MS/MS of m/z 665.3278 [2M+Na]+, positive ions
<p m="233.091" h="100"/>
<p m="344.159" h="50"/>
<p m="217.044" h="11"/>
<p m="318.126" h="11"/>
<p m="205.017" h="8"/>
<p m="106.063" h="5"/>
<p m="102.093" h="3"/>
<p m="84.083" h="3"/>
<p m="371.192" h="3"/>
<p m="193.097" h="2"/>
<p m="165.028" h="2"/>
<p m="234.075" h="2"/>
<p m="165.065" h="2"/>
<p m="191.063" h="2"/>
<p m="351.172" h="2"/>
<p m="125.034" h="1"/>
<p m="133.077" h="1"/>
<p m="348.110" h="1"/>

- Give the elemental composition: C16H23N3O4
- Note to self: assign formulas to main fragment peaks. 106.063 C5H9NNa+; 102.093 C5H12NO+
- Peaks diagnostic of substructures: 84.083 = tetrahydropyridinium (piperidine type)
- Candidate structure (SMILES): O=C(O)C1CCCCN1C(=O)CCc1nc(C2CCCC2)no1
- Instrument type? Bruker timsTOF Pro 2
- Energy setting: 60 eV
- CCS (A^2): 244.5
